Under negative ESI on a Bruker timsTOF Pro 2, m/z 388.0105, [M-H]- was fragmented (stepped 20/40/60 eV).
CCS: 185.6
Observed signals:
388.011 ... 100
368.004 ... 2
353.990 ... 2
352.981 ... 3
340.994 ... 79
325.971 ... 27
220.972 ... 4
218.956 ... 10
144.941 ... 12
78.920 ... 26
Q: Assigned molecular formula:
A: C17H13BrFN3O2
Q: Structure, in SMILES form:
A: COc1ccc(F)c(NC(=O)c2cccc(-n3cc(Br)cn3)c2)c1
